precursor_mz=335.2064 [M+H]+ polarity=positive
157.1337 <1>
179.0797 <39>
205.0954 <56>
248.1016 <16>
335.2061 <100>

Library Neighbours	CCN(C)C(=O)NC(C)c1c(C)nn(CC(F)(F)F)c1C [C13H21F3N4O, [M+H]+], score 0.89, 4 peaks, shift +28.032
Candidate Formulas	C15H25F3N4O (+3.2 ppm), C15H31N2O4P (-9.0 ppm), C15H31ClN4S (+10.0 ppm); 22 CHNOPSFCl formulas within 10 ppm
Formula	C15H25F3N4O
Fragments	248.1016 C10H13F3N3O+; 205.0954 C9H12F3N2+; 179.0797 C7H10F3N2+
Rdbe	4
Name	1-{1-[3,5-dimethyl-1-(2,2,2-trifluoroethyl)-1H-pyrazol-4-yl]ethyl}-3-(2-methylbutan-2-yl)urea
Smiles	CCC(C)(C)NC(=O)NC(C)c1c(C)nn(CC(F)(F)F)c1C
Instrument	Bruker timsTOF Pro 2
Collision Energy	20 eV
Ccs	179.3
